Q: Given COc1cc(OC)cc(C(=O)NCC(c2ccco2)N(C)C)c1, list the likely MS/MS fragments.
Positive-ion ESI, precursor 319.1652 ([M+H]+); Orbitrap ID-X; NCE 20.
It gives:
m/z 319.1651 (I=2.9) C17H23N2O4+; m/z 274.1075 (I=100.0) C15H16NO4+; m/z 192.0655 (I=5.4) C10H10NO3+; m/z 165.0546 (I=97.5) C9H9O3+
